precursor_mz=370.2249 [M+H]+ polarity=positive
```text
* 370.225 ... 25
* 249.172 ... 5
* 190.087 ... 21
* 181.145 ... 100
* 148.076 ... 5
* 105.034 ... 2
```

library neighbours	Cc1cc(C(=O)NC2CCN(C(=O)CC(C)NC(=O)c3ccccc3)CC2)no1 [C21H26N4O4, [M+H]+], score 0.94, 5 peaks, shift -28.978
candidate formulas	C14H29F2N5O4 (-3.1 ppm), C20H27N5O2 (+3.1 ppm), C12H31N7O4S (+4.9 ppm), C25H27N3 (-7.8 ppm); 34 CHNOPSFCl formulas within 10 ppm
formula	C20H27N5O2
precursor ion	C20H28N5O2+
fragments	249.172 C13H21N4O+, 190.087 C11H12NO2+, 181.145 C9H17N4+, 148.076 C9H10NO+
diagnostic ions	105.034 = benzoyl
smiles	CCc1nc(C2CCN(C(=O)CC(C)NC(=O)c3ccccc3)CC2)n[nH]1
name	N-{4-[4-(5-ethyl-1H-1,2,4-triazol-3-yl)piperidin-1-yl]-4-oxobutan-2-yl}benzamide
instrument	Bruker timsTOF Pro 2
collision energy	20 eV
ccs	188.3
